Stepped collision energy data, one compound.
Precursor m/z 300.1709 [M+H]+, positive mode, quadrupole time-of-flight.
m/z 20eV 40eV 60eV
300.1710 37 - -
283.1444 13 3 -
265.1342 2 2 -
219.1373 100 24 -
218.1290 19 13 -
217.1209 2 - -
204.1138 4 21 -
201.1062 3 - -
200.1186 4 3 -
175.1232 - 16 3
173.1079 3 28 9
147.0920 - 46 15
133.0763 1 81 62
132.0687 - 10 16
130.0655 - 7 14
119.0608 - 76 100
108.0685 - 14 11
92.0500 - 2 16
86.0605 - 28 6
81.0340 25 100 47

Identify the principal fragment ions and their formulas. 283.1444 C17H19N2O2+; 218.1290 C12H16N3O+; 204.1138 C11H14N3O+; 175.1232 C11H15N2+; 173.1079 C11H13N2+; 147.0920 C9H11N2+; 133.0763 C8H9N2+; 132.0687 C8H8N2+
State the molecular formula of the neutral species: C17H21N3O2
Structure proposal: c1cccc(NCc2ccco2)c1N1CCC(C(N)=O)CC1
